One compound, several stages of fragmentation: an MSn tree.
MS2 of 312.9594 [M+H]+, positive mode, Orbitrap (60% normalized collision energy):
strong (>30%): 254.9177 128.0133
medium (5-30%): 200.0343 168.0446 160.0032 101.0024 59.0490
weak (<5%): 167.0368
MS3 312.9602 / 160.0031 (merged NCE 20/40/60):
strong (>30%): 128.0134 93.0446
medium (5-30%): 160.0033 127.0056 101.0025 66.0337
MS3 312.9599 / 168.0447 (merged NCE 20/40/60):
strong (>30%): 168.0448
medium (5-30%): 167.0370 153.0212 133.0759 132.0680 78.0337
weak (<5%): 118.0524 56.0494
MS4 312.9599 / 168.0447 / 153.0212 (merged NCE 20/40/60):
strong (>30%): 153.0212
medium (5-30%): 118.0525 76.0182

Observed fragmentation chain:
C8H11ClIN2O+, minus H2IO gives C8H9ClN2+, minus CH3 gives C7H6ClN2+
formula	C8H10ClIN2O
smiles	CC(CO)Nc1cc(I)c(Cl)cn1
